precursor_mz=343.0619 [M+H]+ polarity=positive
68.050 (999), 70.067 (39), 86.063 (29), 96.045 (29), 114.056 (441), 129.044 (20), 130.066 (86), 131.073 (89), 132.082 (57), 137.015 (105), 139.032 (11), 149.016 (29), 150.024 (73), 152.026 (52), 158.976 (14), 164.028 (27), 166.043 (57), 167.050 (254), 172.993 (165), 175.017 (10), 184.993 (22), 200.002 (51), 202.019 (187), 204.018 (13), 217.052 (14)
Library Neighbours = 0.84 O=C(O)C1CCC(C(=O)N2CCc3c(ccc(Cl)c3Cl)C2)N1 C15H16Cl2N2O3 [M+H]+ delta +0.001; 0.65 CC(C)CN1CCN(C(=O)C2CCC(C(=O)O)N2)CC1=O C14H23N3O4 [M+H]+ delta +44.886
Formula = C15H16Cl2N2O3
Fragments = 202.019 C9H10Cl2N+; 114.056 C5H8NO2+; 68.050 C4H6N+
Smiles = O=C(O)C1CCC(C(=O)N2CCc3ccc(Cl)c(Cl)c3C2)N1
Instrument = Bruker timsTOF Pro 2
Collision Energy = 60 eV
Ccs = 178.1
